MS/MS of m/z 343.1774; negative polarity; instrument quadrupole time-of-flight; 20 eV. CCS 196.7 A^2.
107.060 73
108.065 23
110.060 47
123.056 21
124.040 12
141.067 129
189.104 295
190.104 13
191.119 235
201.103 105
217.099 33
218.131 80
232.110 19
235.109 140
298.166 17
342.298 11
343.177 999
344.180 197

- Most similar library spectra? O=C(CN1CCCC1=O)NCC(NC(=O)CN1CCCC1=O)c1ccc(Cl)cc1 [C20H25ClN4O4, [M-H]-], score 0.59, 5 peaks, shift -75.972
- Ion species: [M-H]-
- Formula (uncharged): C18H24N4O3
- Looking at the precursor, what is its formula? C18H23N4O3-
- Can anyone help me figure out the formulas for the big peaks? 235.109 C12H15N2O3-; 191.119 C11H15N2O-; 189.104 C11H13N2O-
- Suggested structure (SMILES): Cc1cccc(NC(=O)C2CCCN(C(=O)C3CCCC(=O)N3)C2)n1
